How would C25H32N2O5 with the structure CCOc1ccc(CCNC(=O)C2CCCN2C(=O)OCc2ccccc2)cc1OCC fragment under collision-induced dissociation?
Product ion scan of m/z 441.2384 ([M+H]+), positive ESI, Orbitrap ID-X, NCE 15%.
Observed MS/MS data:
70.0646 ... 10 (C4H8N+)
91.0536 ... 8 (C7H7+)
160.1112 ... 4 (C11H14N+)
283.1690 ... 11
300.1956 ... 14
397.2482 ... 100 (C24H33N2O3+)
